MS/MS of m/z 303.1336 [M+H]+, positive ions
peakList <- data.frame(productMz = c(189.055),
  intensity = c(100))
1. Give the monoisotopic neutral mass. 302.1267
2. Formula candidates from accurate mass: C16H18N2O4 (-1.1 ppm), C16H24ClFS (-2.7 ppm), C15H21F2O2P (+5.3 ppm), C19H20ClF (+8.5 ppm), C8H23ClN6O2S (-9.4 ppm); 40 CHNOPSFCl formulas within 10 ppm
3. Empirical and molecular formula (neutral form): C16H18N2O4
4. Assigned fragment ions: 189.055 C11H9O3+
5. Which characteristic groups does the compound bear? amide; lactam; methoxy; benzene ring; furan
6. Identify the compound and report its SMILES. COc1ccc2oc(C)c(C(=O)N3CCNC(=O)CC3)c2c1
7. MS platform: Bruker timsTOF Pro 2
8. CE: 20 eV
9. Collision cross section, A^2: 185.4
